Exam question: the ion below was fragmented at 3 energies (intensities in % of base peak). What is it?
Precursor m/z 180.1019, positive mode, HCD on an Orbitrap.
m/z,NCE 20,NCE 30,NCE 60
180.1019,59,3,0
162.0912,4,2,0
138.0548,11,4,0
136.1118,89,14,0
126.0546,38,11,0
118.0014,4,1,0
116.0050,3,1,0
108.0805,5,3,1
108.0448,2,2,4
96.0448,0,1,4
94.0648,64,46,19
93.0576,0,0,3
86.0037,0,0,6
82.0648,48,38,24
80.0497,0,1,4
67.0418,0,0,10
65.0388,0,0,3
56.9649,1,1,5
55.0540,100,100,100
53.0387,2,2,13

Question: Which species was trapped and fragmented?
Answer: [M+H]+
Question: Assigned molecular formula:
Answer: C10H13NO2
Question: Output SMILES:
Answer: Cc1c(C(=O)O)ccn1CC1CC1
